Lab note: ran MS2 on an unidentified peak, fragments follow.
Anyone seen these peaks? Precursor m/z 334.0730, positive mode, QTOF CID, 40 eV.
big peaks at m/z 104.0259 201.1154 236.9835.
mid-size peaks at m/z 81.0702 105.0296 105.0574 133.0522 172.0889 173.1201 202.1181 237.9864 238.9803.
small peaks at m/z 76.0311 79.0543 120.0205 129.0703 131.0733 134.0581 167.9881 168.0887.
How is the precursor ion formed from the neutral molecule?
[M+H]+
Molecular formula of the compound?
C14H14F3NO3S
2D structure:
C=C1CCN(C(=O)c2ccc(S(=O)(=O)C(F)(F)F)cc2)CC1
